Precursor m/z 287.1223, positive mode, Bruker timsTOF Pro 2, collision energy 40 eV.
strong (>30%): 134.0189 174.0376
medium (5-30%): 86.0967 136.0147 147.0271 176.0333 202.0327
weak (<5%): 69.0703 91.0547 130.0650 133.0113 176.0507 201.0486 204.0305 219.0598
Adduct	[M+H]+
Formula	C16H18N2OS
Fragments	202.0327 C11H8NOS+, 174.0376 C10H8NS+, 86.0967 C5H12N+, 69.0703 C5H9+
Smiles	CC1(CNC(=O)Cc2nc(-c3ccccc3)cs2)CC1
